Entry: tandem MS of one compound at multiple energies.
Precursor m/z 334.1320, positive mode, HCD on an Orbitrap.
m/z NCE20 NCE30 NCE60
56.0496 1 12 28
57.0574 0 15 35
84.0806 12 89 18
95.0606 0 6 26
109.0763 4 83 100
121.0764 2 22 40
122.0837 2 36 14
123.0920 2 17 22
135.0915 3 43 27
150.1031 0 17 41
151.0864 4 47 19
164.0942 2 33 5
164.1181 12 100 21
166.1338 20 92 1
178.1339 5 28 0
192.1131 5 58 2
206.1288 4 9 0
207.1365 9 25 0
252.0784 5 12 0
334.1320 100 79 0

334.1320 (C17H21ClN3O2+) is most intense at low collision energy but is overtaken by 109.0763 (C6H9N2+) at high collision energy.
1. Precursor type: [M+H]+
2. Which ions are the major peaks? 252.0784 C13H15ClNO2+; 207.1365 C11H17N3O+; 192.1131 C10H14N3O+; 178.1339 C10H16N3+; 166.1338 C9H16N3+; 164.1181 C9H14N3+; 150.1031 C8H12N3+; 135.0915 C8H11N2+
3. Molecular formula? C17H20ClN3O2
4. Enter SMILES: Cn1cc(C2CCN(C(=O)COc3ccccc3Cl)CC2)cn1
